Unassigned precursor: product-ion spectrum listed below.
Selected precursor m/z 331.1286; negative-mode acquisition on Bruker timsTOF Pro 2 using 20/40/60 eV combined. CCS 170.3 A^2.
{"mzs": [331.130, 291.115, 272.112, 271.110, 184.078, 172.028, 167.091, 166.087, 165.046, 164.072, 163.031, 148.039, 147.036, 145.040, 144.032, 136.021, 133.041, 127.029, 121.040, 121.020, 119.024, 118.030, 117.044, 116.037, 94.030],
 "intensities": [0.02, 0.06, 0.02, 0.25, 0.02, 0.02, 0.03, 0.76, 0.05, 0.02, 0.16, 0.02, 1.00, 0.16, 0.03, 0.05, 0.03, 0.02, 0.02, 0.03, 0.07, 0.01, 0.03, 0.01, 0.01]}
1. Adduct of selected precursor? [M-H]-
2. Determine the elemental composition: C15H19F3N2O3
3. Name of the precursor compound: (2S,3S)-2-methyl-N-{[3-(2,2,2-trifluoroethoxy)pyridin-4-yl]methyl}oxane-3-carboxamide
4. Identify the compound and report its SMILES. CC1OCCCC1C(=O)NCc1ccncc1OCC(F)(F)F
